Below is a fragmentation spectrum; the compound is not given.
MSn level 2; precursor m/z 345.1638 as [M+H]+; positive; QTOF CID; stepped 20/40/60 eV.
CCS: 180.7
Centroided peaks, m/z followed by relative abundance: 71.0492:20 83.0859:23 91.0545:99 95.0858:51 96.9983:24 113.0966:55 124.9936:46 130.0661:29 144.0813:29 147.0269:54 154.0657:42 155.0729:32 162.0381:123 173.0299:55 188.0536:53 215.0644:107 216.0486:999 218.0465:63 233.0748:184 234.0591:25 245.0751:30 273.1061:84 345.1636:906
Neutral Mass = 344.1558
Precursor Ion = C19H25N2O2S+
Fragments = 273.1061 C15H17N2OS+, 233.0748 C12H13N2OS+, 216.0486 C12H10NOS+, 215.0644 C12H11N2S+, 188.0536 C11H10NS+, 113.0966 C7H13O+, 95.0858 C7H11+, 91.0545 C7H7+
Diagnostic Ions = 91.0545 = benzyl/tropylium
Formula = C19H24N2O2S
Rdbe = 9
Groups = amide, benzene ring, thiazole
Smiles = CCC(NC(=O)c1csc(CCc2ccccc2)n1)C1CCOC1
Name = N-[1-(oxolan-3-yl)propyl]-2-(2-phenylethyl)-1,3-thiazole-4-carboxamide
